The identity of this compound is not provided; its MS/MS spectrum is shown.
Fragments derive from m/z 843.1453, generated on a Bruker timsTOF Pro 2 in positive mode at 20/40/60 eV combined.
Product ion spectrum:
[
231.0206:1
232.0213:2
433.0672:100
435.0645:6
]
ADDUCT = [2M+Na]+
NEUTRAL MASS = 410.0782
PRECURSOR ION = C40H30Cl2N8NaO8+
FRAGMENTS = 433.0672 C20H15ClN4NaO4+
FORMULA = C20H15ClN4O4
RDBE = 15
GROUPS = benzene ring; pyrimidine; aryl chloride
SMILES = Cc1c(-c2noc(-c3ccc(Oc4ccccc4Cl)cc3)n2)c(=O)[nH]c(=O)n1C
